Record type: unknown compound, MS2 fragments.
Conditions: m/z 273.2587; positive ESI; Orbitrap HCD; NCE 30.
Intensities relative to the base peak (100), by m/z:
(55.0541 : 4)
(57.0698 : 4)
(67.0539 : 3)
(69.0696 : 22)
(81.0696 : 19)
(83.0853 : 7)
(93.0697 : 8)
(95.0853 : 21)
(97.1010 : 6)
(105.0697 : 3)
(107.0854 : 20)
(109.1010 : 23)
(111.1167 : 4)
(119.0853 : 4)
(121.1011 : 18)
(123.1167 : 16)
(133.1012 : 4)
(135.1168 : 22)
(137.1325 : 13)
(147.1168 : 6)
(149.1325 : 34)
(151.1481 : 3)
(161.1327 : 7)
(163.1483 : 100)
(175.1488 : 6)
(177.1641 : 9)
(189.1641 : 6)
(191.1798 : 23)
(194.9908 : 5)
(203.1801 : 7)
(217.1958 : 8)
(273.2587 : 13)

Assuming [M+H-2H2O]+, subtracting the adduct gives 273.2587 + 35.0139 = 308.2726 Da for the neutral.
Within 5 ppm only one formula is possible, C20H36O2, with an error of +3.3 ppm and RDBE 3.
Given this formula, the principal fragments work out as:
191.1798 C14H23+, loss of C6H10
163.1483 C12H19+, loss of C8H14
149.1325 C11H17+, loss of C9H16
109.1010 C8H13+, loss of C12H20
69.0696 C5H9+, loss of C15H24
What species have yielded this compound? Salvia sclarea, Cistus creticus and 24 more
The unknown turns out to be Sclareol; its formula is C20H36O2 and its SMILES is C=CC(C)(O)CCC1C(C)(O)CCC2C(C)(C)CCCC21C.
Isomers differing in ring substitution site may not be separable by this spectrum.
